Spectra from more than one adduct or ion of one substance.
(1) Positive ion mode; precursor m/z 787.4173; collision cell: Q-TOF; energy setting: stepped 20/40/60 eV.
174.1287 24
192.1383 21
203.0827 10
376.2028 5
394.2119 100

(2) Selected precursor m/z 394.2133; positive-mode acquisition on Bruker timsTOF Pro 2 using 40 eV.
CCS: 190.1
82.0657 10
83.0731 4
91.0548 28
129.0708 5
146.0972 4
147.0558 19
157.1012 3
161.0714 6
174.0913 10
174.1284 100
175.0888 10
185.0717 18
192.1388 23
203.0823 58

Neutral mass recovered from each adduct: 393.2050 from 787.4173 as [2M+H]+, 393.2060 from 394.2133 as [M+H]+.
Question: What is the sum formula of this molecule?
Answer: C23H27N3O3
Question: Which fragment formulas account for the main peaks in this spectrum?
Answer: from the [M+H]+ precursor, 203.0823 C11H11N2O2+, 192.1388 C12H18NO+, 174.1284 C12H16N+, 147.0558 C8H7N2O+, 91.0548 C7H7+
Question: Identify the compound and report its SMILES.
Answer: O=C(CCCc1ccc2[nH]c(=O)[nH]c2c1)N1CCCC(CO)(c2ccccc2)C1
